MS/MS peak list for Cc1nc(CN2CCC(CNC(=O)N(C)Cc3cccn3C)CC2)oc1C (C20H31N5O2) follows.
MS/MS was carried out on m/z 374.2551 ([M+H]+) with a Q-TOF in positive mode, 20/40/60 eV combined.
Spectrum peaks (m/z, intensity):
strong (>30%): 94.0656 [C6H8N+] 153.1026 [C8H13N2O+] 250.1555 [C13H20N3O2+]
medium (5-30%): 110.0605 [C6H8NO+] 279.1825 [C14H23N4O2+]
weak (<5%): 141.1027 [C7H13N2O+] 93.0578 [C6H7N+]
CCS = 193.0
